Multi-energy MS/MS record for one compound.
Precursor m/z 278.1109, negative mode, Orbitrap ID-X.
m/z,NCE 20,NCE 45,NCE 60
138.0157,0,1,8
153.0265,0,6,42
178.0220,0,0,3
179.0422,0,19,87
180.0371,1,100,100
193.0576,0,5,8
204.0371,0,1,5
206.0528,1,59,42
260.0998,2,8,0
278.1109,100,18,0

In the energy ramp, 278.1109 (C14H14F2N3O-) starts as the base peak and 180.0371 (C8H4F2N3-) ends as it.
Adduct	[M-H]-
Fragments	206.0528 C10H6F2N3-, 180.0371 C8H4F2N3-, 179.0422 C9H5F2N2-
Formula	C14H15F2N3O
Smiles	n1cc(NC2CCC(O)CC2)nc2cc(F)c(F)cc12
